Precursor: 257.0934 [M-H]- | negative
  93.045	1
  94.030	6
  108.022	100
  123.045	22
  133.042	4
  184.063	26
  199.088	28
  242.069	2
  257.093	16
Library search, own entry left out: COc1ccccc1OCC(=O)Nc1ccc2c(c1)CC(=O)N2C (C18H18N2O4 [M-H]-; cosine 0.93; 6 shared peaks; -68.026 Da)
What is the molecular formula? C14H14N2O3
Can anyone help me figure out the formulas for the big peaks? 199.088 C12H11N2O-, 133.042 C7H5N2O-, 123.045 C7H7O2-, 108.022 C6H4O2-
Compound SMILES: COc1ccc(OCC(=O)Nc2cccnc2)cc1
Instrument: Bruker timsTOF Pro 2
Energy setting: 20/40/60 eV combined
CCS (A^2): 163.4
